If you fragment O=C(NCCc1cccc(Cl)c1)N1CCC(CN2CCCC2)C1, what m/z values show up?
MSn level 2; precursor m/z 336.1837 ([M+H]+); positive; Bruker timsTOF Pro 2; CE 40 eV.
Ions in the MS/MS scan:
84.0811:100[C5H10N+] 181.1342:45[C10H17N2O+] 155.1549:9[C9H19N2+] 112.0763:3[C6H10NO+]
Collision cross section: 171.0
